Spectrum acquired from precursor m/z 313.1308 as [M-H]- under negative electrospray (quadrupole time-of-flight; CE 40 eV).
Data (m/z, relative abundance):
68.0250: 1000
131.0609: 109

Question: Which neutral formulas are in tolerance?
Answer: C16H18N4O3 (+0.6 ppm), C13H27FO3S2 (-1.6 ppm), C10H24Cl2N6O (-2.5 ppm), C9H23FN6OS2 (+7.0 ppm); 41 CHNOPSFCl formulas within 10 ppm
Question: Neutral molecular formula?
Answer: C16H18N4O3
Question: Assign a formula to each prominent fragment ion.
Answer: 68.0250 C2H2N3-
Question: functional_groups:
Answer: carboxylic acid; amide; benzene ring; piperidine
Question: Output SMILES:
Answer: O=C(O)C1CCCN(C(=O)c2ccccc2Cn2cncn2)C1
